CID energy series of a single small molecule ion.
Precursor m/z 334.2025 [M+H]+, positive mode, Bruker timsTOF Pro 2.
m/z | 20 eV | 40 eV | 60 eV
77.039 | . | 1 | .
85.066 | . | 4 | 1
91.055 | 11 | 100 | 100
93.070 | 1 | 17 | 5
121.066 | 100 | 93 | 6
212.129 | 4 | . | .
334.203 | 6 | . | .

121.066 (C8H9O+) dominates at low energy and 91.055 (C7H7+) at high energy.
Fragments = 121.066 C8H9O+, 93.070 C7H9+, 91.055 C7H7+
Formula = C19H27NO4
Smiles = COc1ccccc1COC1CCN(C(=O)C2OCCC2C)CC1
